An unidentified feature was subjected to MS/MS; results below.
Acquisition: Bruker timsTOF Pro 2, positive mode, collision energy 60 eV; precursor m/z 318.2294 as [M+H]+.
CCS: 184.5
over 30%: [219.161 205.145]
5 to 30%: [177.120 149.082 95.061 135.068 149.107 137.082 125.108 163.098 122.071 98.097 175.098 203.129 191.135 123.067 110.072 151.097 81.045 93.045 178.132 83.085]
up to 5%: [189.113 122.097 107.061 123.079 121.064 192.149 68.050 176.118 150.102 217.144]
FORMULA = C17H27N5O
SMILES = CC1CCCN(c2cc(N(C)CC(=O)N3CCCC3)ncn2)C1
